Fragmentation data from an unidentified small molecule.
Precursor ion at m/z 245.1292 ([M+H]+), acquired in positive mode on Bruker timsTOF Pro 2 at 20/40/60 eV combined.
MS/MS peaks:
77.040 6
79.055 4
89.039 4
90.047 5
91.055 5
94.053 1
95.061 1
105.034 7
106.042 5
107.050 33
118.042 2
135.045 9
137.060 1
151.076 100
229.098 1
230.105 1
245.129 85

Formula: C14H16N2O2
Groups: methoxy, aniline nitrogen, benzene ring, pyridine
Smiles: COc1ccc(CNc2cccnc2)cc1OC
